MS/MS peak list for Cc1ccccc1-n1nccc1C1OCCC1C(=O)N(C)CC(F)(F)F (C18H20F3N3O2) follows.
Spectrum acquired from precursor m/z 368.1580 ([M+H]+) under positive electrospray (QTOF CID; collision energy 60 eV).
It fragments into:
idx, peak_mz, Intensity
1, 90.0353, 100
2, 91.0548, 9
3, 117.0603, 15
4, 130.0657, 9
5, 140.0326, 66
6, 157.0770, 12
7, 159.0923, 20
8, 169.0764, 8
CCS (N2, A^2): 177.4
